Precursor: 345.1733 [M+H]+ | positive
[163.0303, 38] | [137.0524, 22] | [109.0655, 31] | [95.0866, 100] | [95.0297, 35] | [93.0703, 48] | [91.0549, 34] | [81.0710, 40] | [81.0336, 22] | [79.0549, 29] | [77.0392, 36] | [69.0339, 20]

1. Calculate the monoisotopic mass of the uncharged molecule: 344.1649
2. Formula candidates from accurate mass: C15H22F2N4O3 (+0.1 ppm), C12H29ClN4O3S (+3.3 ppm), C18H21FN4O2 (+3.4 ppm), C18H29FOS2 (+4.8 ppm), C13H21F5N4O (+7.2 ppm); 52 CHNOPSFCl formulas within 10 ppm
3. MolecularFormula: C18H21FN4O2
4. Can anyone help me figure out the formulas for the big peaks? 95.0866 C7H11+; 93.0703 C7H9+; 81.0710 C6H9+
5. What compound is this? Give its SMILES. n1c(-c2cccc(F)c2)noc1C(C)NC(=O)N1CC2C(C1)C2(C)C
6. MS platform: Bruker timsTOF Pro 2
7. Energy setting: 60 eV
8. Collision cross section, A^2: 262.2
